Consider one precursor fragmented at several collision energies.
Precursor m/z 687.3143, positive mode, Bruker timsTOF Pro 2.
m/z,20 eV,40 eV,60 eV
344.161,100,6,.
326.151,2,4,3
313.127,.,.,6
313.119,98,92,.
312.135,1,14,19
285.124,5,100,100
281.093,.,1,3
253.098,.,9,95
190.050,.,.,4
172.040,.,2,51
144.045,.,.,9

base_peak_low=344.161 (C18H22N3O4+); base_peak_high=285.124 (C16H17N2O3+)
ADDUCT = [2M+H]+
FRAGMENTS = 344.161 C18H22N3O4+, 312.135 C17H18N3O3+, 285.124 C16H17N2O3+, 253.098 C15H13N2O2+, 172.040 C10H6NO2+
FORMULA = C18H21N3O4
SMILES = CNC(=O)C1(COC)CCCN1C(=O)c1cc2ccccc2c(=O)[nH]1
NAME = 2-(methoxymethyl)-N-methyl-1-(1-oxo-1,2-dihydroisoquinoline-3-carbonyl)pyrrolidine-2-carboxamide
